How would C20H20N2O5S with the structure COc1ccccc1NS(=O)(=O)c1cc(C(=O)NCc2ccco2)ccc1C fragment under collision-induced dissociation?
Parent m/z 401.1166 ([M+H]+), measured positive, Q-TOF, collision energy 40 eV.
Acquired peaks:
| m/z | rel. int. | ion |
|---|---|---|
| 123.068 | 100 | C7H9NO+ |
| 81.034 | 57 | C5H5O+ |
| 108.045 | 31 | C6H6NO+ |
| 304.064 | 16 | C15H14NO4S+ |
| 180.996 | 10 | C8H5O3S+ |
| 80.049 | 4 | C5H6N+ |
| 240.103 | 4 |  |
| 184.076 | 3 | C12H10NO+ |
| 214.086 | 3 | C13H12NO2+ |
| 212.107 | 3 |  |
| 118.041 | 2 | C8H6O+ |
